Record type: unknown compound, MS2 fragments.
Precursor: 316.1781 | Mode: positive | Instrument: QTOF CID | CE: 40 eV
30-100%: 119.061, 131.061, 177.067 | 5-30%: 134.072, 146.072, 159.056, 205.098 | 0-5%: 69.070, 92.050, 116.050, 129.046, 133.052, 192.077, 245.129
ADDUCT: [M+H-H2O]+
FORMULA: C16H23N5O3
NAME: N-(1-{[(2-cyanoethyl)(methyl)carbamoyl]methyl}piperidin-4-yl)-3-methyl-1,2-oxazole-5-carboxamide
SMILES: Cc1cc(C(=O)NC2CCN(CC(=O)N(C)CCC#N)CC2)on1
